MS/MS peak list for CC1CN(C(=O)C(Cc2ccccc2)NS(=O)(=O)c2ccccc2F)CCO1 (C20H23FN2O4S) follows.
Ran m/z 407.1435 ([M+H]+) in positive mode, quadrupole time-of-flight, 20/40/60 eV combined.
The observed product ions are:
91.0550;21%
95.0298;60% [C6H4F+]
102.0921;87% [C5H12NO+]
118.0658;78%
119.0734;56% [C8H9N+]
158.9916;52% [C6H4FO2S+]
278.0654;100% [C14H13FNO2S+]
407.1445;93% [C20H24FN2O4S+]
